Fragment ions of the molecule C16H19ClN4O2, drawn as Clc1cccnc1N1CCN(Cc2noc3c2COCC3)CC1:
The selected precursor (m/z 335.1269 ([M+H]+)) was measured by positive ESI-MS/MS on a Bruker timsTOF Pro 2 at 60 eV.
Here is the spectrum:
MZ  rel_int
111.9956  59
119.0610  15
128.0270  12
129.0223  21
139.0061  8
141.0220  10
145.0765  7
153.0222  36
155.0379  100
166.0299  14
167.0373  8
181.0536  69
CCS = 178.5
